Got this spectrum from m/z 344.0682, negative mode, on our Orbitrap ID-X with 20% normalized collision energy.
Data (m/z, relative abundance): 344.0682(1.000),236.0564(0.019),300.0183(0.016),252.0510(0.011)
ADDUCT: [M-H]-
NEUTRAL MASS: 345.0759
CANDIDATE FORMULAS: C14H14F3N3O2S (-1.2 ppm), C10H13FN7O4P (+1.2 ppm), C13H17Cl2N5O2 (-1.3 ppm), C10H17ClFN3O7 (+4.6 ppm); 46 CHNOPSFCl formulas within 5 ppm
FORMULA: C14H14F3N3O2S
SMILES: CN(C)S(=O)(=O)c1ccc(Nc2cccc(C(F)(F)F)c2)nc1
